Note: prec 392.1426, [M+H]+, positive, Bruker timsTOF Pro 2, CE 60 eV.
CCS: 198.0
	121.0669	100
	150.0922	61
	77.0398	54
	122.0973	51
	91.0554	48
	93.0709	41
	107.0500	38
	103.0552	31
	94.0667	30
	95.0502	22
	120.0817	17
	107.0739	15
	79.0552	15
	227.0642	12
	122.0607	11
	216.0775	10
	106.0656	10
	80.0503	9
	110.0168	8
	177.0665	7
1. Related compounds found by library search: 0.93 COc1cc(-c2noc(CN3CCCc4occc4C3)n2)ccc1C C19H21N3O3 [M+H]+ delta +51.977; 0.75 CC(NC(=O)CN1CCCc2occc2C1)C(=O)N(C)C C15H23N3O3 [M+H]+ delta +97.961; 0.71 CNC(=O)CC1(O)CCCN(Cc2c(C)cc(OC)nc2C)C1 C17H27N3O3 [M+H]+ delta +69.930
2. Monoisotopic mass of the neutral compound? 391.1344
3. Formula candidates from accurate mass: C17H22ClN7S (+1.9 ppm), C19H19F2N3O4 (+2.5 ppm), C17H21F4N3OS (+3.0 ppm), C16H23ClF5NO2 (+4.0 ppm), C10H18F5N9S (+7.0 ppm); 125 CHNOPSFCl formulas within 10 ppm
4. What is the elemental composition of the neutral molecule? C19H19F2N3O4
5. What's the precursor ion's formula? C19H20F2N3O4+
6. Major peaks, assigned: 227.0642 C10H9F2N2O2+, 106.0656 C7H8N+
7. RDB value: 11
8. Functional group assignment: methoxy, tertiary amine, benzene ring, furan
9. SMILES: COc1cc(-c2noc(CN3CCCc4occc4C3)n2)ccc1OC(F)F
